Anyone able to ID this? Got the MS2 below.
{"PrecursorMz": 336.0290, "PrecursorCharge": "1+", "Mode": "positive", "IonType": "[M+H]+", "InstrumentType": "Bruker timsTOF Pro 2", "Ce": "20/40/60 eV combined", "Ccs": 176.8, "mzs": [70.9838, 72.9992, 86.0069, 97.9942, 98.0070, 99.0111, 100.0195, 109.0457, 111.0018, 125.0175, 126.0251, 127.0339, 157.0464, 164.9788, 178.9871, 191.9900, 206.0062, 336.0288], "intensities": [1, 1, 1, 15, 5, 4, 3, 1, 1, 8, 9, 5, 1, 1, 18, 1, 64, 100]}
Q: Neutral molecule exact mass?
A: 335.0210
Q: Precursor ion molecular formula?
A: C11H12F2N3O3S2+
Q: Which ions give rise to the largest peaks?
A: 126.0251 C5H6N2S+
Q: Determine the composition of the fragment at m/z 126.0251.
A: C5H6N2S+
Q: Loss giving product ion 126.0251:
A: C6H6F2NO3S
Q: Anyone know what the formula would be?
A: C11H11F2N3O3S2
Q: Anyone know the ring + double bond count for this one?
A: 7
Q: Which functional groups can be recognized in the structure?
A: aniline nitrogen; sulfonamide; benzene ring; thiazole; aryl fluoride
Q: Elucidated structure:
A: n1cc(S(N)(=O)=O)sc1NCCOc1ccc(F)c(F)c1
